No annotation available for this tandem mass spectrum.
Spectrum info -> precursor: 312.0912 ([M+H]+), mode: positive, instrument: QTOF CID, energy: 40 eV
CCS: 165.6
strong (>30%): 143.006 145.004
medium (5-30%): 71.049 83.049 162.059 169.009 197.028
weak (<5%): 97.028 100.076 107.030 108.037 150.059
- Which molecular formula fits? C14H15ClFN3O2
- Title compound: 1-[(2S,3S)-2-{3-[(2-chloro-6-fluorophenyl)methyl]-1,2,4-oxadiazol-5-yl}oxolan-3-yl]methanamine
- Identify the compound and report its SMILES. NCC1CCOC1c1nc(Cc2c(F)cccc2Cl)no1
